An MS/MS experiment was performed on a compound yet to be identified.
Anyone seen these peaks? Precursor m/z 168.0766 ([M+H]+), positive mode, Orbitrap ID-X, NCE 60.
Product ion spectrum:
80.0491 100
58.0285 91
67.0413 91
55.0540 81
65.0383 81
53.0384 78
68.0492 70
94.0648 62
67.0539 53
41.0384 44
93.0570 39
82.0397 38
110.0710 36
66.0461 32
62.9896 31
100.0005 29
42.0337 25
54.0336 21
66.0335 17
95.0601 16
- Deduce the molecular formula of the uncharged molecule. C7H9N3O2
- Structure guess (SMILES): C1(c2cn(CC(=O)O)nn2)CC1
